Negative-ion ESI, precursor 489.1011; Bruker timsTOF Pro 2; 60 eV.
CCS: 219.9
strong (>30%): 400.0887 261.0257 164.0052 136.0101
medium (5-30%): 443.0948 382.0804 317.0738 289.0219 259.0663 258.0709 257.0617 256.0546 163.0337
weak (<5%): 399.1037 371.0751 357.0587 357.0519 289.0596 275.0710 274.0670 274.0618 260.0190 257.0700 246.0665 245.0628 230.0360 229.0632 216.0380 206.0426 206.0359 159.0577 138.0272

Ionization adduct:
[M+HCOO]-
MONOISOTOPIC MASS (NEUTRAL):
444.1023
Formulas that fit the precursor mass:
C21H21ClN4O3S (+1.4 ppm), C20H21N4O4PS (+1.8 ppm), C15H29Cl2F3N2OS2 (-4.8 ppm), C9H18F6N10S2 (-7.3 ppm); 334 CHNOPSFCl formulas within 10 ppm
Which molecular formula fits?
C21H21ClN4O3S
Note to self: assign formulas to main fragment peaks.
443.0948 C21H20ClN4O3S-; 400.0887 C20H19ClN3O2S-; 289.0219 C14H10ClN2OS-; 261.0257 C13H10ClN2S-; 259.0663 C12H11N4OS-; 258.0709 C13H12N3OS-; 256.0546 C13H10N3OS-; 136.0101 C6H4N2S-
Tentative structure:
Cc1nn(Cc2ccc(Cl)cc2)c2sc(C(=O)N3CCC4(CC3)COC(=O)N4)cc12
